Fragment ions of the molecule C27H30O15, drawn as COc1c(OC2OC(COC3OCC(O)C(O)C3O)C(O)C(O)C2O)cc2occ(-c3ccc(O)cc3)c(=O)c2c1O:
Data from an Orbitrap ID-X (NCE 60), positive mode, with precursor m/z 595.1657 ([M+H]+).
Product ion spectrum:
```
285.0396 = 0.02 = C15H9O6+
286.0473 = 1.00 = C15H10O6+
301.0708 = 0.62 = C16H13O6+
```
